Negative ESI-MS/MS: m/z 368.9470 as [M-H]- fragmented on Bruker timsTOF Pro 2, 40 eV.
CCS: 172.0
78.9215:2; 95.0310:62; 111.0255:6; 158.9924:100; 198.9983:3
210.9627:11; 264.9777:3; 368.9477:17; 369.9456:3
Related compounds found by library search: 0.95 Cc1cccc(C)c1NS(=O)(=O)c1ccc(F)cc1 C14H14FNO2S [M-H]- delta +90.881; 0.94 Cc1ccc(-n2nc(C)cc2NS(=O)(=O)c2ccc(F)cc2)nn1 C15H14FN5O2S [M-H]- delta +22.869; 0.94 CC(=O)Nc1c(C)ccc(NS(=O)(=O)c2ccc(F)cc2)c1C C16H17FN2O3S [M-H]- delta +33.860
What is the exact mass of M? 369.9535
So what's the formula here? C12H8BrFN4O2S
Parent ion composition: C12H7BrFN4O2S-
What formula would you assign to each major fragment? 210.9627 C6H4BrN4-; 158.9924 C6H4FO2S-; 95.0310 C6H4F-
SMILES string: O=S(=O)(Nc1nc2ccc(Br)cn2n1)c1cccc(F)c1
